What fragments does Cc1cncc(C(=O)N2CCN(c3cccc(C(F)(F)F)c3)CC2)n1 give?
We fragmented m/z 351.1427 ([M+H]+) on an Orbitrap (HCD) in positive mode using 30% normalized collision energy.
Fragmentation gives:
111.0552/0.23
164.0818/1.00
190.0975/0.22
308.1008/0.56
331.1364/0.23
333.1321/0.06
351.1426/0.23
